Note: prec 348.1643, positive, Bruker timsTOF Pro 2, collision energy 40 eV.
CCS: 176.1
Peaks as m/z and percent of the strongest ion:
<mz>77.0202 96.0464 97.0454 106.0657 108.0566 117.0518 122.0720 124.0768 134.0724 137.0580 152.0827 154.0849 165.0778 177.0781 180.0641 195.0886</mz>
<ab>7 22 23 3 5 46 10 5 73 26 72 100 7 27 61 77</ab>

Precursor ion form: [M+H]+. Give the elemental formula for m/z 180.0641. C7H9F3NO+. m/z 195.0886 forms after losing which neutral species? C6H10F3N. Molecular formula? C14H20F3N5O2. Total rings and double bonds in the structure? 6. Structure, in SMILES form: O=C(NCc1nnc(C2CCCO2)[nH]1)N1CCCC(C(F)(F)F)C1.
